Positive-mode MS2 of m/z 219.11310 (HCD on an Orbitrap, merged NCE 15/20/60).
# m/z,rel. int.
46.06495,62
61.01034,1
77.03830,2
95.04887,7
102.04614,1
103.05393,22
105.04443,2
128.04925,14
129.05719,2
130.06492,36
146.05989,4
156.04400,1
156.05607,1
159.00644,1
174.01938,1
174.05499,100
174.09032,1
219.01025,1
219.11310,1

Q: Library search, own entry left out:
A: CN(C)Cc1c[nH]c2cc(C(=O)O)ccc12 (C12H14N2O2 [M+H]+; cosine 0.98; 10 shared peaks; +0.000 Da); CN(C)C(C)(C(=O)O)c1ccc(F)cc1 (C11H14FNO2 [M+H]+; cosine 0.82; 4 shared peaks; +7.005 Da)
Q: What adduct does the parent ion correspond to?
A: [M+H]+
Q: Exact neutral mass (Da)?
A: 218.1055
Q: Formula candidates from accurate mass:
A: C12H14N2O2 (+1.4 ppm), C9H15FN2O3 (-3.9 ppm)
Q: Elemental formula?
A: C12H14N2O2
Q: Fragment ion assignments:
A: 174.05499 C10H8NO2+; 146.05989 C9H8NO+; 130.06492 C9H8N+; 128.04925 C9H6N+; 46.06495 C2H8N+
Q: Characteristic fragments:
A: 130.06492 = indolylmethyl (quinolinium)
Q: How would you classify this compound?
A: Organoheterocyclic compounds / Indoles and derivatives
Q: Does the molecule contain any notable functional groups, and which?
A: carboxylic acid, tertiary amine, benzene ring, indole
Q: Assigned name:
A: 3-[(dimethylamino)methyl]-1H-indole-5-carboxylic acid
Q: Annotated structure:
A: CN(C)Cc1c[nH]c2ccc(C(=O)O)cc12
